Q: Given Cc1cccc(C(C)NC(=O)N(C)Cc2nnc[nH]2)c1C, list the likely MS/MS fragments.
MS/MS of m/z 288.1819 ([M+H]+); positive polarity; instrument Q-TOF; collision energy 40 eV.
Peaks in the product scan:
- MAJOR: 133.1028 / 131.0858
- MODERATE: 113.0830 / 91.0539 / 246.1733 / 105.0697
- MINOR: 147.0158 / 133.0147
Collision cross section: 245.5
